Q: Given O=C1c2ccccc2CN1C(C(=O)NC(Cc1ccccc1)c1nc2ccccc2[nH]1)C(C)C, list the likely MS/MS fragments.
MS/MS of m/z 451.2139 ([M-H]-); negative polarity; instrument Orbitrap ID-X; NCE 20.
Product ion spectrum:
strong (>30%): 219.091 [C15H11N2-] 236.117 [C15H14N3-] 451.211 [C28H27N4O2-]
medium (5-30%): 218.081 231.112 [C13H15N2O2-]
